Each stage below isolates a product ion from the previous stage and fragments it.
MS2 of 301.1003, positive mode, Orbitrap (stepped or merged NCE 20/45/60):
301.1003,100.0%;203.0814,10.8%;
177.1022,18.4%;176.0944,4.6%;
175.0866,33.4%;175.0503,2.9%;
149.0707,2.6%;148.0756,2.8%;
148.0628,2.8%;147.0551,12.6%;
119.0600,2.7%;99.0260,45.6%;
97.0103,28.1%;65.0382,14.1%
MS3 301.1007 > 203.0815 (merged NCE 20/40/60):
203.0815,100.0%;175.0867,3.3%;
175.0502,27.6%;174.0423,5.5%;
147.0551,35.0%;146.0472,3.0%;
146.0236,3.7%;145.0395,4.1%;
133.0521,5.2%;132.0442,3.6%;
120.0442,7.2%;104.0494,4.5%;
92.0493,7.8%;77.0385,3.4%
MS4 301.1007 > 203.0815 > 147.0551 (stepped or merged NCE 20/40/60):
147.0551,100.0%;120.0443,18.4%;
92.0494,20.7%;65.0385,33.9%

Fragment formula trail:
C16H17N2O2S+ -(C5H6S)-> C11H11N2O2+ -(C3H4O)-> C8H7N2O+
Adduct: [M+H]+
Formula: C16H16N2O2S
Smiles: CCN1C(=O)Cc2cc(NC(=O)Cc3cccs3)ccc21
Name: N-(1-ethyl-2-oxoindolin-5-yl)-2-(thiophen-2-yl)acetamide
